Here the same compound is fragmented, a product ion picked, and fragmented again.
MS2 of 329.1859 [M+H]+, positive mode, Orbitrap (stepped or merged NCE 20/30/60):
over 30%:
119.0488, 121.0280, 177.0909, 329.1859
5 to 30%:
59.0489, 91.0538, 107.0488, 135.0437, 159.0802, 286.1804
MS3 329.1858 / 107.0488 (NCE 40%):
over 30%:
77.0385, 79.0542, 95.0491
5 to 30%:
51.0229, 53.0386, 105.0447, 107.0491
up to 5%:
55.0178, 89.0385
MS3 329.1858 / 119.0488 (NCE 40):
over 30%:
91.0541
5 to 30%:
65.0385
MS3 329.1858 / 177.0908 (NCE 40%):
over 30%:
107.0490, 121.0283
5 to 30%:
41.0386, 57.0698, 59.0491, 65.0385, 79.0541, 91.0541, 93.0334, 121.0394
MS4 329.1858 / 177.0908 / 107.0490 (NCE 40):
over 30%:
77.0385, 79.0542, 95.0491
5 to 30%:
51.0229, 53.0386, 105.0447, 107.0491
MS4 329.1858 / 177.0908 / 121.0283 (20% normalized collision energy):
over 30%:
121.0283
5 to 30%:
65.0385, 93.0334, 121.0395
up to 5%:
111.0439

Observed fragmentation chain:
C19H25N2O3+, minus C12H18N2O2 gives C7H7O+
C19H25N2O3+, minus C11H18N2O2 gives C8H7O+
C19H25N2O3+, minus C8H12N2O gives C11H13O2+, minus C4H6O gives C7H7O+
C19H25N2O3+, minus C8H12N2O gives C11H13O2+, minus C4H8 gives C7H5O2+
- Determine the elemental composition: C19H24N2O3
- Which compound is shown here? 2-butoxy-N-(5-methyl-4,5,6,7-tetrahydro-2,1-benzoxazol-3-yl)benzamide
- Which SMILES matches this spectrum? CCCCOc1ccccc1C(=O)Nc1onc2c1CC(C)CC2
